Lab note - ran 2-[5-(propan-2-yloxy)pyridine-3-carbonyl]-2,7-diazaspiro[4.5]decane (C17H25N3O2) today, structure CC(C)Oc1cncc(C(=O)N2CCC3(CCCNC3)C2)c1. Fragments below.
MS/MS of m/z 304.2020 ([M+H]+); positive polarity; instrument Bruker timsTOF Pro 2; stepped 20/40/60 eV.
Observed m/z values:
+++ (above 30% of base peak) | 94.0293,122.0242,262.1556,304.2026
++ (5-30%) | 110.0970,124.0398,124.1127,139.1234
